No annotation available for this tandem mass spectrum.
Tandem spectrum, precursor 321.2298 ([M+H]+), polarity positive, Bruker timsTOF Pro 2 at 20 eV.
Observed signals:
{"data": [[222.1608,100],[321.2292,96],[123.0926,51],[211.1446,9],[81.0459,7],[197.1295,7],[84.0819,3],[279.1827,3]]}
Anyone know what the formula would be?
C17H28N4O2
Detected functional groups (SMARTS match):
amide, methoxy, tertiary amine, pyrrolidine, pyrazole
Proper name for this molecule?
5-{[(2S,4S)-4-methoxy-2-(pyrrolidine-1-carbonyl)pyrrolidin-1-yl]methyl}-1-(propan-2-yl)-1H-pyrazole
Deduced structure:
COC1CC(C(=O)N2CCCC2)N(Cc2ccnn2C(C)C)C1
